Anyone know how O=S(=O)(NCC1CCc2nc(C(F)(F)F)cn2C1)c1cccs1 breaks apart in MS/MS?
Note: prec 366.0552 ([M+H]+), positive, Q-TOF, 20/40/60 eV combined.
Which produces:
strong (>30%): 366.056 [C13H15F3N3O2S2+]
medium (5-30%): 146.958 [C4H3O2S2+] 150.041 189.064 [C8H8F3N2+] 203.080 [C9H10F3N2+] 346.049 [C13H14F2N3O2S2+]
Ion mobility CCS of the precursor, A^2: 172.1
